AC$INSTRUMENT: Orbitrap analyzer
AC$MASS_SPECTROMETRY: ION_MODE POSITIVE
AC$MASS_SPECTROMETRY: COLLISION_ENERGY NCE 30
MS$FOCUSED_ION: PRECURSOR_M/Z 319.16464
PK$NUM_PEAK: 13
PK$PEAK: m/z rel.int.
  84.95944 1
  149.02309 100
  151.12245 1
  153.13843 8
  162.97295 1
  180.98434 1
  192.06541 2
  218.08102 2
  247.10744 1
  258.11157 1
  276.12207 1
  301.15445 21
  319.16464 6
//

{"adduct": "[M+H]+", "formula": "C17H22N2O4", "smiles": "c1(C(=O)N2CCN(CC(O)C3CC3)CC2)ccc2c(c1)OCO2"}
